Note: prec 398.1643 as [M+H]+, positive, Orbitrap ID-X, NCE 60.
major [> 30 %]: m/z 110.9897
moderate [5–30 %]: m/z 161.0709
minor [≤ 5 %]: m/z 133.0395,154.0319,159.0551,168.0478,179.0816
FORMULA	C20H23N5O2S
SMILES	c1ccc(-c2nc(CCC)no2)c(N2CCCN(C(=O)c3cccs3)CC2)n1
NAME	1-[3-(3-PROPYL-1,2,4-OXADIAZOL-5-YL)PYRIDIN-2-YL]-4-(THIOPHENE-2-CARBONYL)-1,4-DIAZEPANE
